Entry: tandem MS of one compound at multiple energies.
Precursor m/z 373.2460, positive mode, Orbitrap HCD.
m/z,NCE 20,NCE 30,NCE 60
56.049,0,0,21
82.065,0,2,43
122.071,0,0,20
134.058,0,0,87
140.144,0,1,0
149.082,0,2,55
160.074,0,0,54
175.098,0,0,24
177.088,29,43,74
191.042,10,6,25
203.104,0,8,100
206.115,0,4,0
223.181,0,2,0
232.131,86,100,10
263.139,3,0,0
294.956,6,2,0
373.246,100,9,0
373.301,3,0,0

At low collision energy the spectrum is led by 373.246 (C18H29N8O+); at high energy, 203.104 (C9H11N6+) takes over.
Adduct	[M+H]+
Fragments	232.131 C10H14N7+, 203.104 C9H11N6+, 177.088 C7H9N6+, 122.071 C6H8N3+, 82.065 C5H8N+, 56.049 C3H6N+
Formula	C18H28N8O
Smiles	CC1CCC(NC(=O)CN2CCN(c3ncnc4c3nnn4C)CC2)CC1
